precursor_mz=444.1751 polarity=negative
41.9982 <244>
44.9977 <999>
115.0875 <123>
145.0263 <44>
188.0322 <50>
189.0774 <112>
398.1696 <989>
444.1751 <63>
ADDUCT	[M+HCOO]-
CANDIDATE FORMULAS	C25H25N3S (-0.1 ppm), C19H24F3N3O3 (-0.2 ppm), C17H26F5N3S (+0.3 ppm); 50 CHNOPSFCl formulas within 5 ppm
FORMULA	C19H24F3N3O3
NEUTRAL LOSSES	CH2O2 (formic acid from the adduct) to 398.1696
SMILES	CC(C)N(CC(N)=O)C(=O)C1CCN(C(=O)c2ccc(C(F)(F)F)cc2)CC1
INSTRUMENT	Orbitrap ID-X
COLLISION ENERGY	stepped or merged NCE 15/20/60
